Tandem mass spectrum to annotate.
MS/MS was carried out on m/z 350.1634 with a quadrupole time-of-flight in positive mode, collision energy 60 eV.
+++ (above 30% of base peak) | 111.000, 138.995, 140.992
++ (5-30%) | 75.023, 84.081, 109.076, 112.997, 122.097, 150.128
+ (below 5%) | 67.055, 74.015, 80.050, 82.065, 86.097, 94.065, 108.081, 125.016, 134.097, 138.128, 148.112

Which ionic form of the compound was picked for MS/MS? [M+H]+
Proposed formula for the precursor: C18H25ClN3O2+
Fragmentation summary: 150.128 C10H16N+, 138.995 C7H4ClO+, 111.000 C6H4Cl+
Formula: C18H24ClN3O2
Which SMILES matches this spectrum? NC(=O)C1(N2CCCCC2)CCN(C(=O)c2ccccc2Cl)CC1
What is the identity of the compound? 1'-(2-chlorobenzoyl)-[1,4'-bipiperidine]-4'-carboxamide
